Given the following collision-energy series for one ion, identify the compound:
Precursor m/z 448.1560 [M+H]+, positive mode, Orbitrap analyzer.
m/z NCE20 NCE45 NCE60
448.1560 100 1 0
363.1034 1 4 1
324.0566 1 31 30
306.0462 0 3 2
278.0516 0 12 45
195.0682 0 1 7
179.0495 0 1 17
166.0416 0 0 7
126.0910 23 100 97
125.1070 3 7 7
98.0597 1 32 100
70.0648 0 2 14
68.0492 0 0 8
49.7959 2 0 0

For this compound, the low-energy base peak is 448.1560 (C21H27ClN5O2S+) and the high-energy base peak is 98.0597 (C5H8NO+).
What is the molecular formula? C21H26ClN5O2S
In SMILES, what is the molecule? C1CCN(CCCNC(=O)c2csc(N3CCN(c4ccc(Cl)cc4)CC3)n2)C1=O
